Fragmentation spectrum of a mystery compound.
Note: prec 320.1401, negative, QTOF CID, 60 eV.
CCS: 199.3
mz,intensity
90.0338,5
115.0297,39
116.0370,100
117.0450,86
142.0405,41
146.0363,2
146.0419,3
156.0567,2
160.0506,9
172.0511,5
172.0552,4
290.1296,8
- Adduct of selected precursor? [M-H]-
- Which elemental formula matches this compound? C19H19N3O2
- Report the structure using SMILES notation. O=C(c1cccc2[nH]c(CO)nc12)N1CCC(c2ccccc2)C1
- Name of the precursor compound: [4-(3-phenylpyrrolidine-1-carbonyl)-1H-1,3-benzodiazol-2-yl]methanol
